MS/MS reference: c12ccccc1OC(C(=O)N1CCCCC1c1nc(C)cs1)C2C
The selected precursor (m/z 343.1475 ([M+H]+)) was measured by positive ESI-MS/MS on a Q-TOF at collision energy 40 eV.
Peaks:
105.0701:100[C8H9+] 133.0653:83[C9H9O+] 166.0690:40[C9H12NS+] 84.0811:27[C5H10N+] 70.0654:21[C4H8N+] 100.0219:14[C4H6NS+] 112.0219:10[C5H6NS+] 138.0370:6[C7H8NS+] 114.0380:5[C5H8NS+] 193.0793:4[C10H13N2S+] 79.0543:4[C6H7+] 137.0299:4[C7H7NS+] 151.0455:4[C8H9NS+] 103.0547:4[C8H7+] 77.0389:3[C6H5+] 154.0690:3[C8H12NS+]
Ion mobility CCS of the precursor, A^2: 177.5
